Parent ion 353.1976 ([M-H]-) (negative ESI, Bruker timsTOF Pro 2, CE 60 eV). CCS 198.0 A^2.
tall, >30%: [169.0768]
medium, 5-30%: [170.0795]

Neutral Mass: 354.2056
Formula: C20H26N4O2
Smiles: Cc1nc(-c2ccccc2)ncc1C(=O)NCCN1CCOC(C)(C)C1
Name: N-[2-(2,2-dimethylmorpholin-4-yl)ethyl]-4-methyl-2-phenylpyrimidine-5-carboxamide
